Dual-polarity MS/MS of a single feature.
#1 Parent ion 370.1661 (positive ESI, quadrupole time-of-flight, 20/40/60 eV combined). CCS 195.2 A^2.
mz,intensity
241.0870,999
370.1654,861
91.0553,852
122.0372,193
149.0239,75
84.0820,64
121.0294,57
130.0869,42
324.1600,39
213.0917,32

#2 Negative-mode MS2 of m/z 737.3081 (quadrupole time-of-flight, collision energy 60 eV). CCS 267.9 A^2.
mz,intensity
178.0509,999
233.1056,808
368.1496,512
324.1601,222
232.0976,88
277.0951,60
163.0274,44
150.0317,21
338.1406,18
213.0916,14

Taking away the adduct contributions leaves 369.1588 from 370.1661 as [M+H]+; 369.1577 from 737.3081 as [2M-H]-.
Q: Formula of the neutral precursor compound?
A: C21H23NO5
Q: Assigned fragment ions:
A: from the [M+H]+ precursor, 241.0870 C15H13O3+, 149.0239 C8H5O3+, 122.0372 C7H6O2+, 91.0553 C7H7+, 84.0820 C5H10N+
Q: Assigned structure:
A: c1c(C(=O)N2CCC(C)(C(=O)O)C2)ccc(OCc2ccccc2)c1OC
Q: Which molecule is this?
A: 1-[4-(benzyloxy)-3-methoxybenzoyl]-3-methylpyrrolidine-3-carboxylic acid
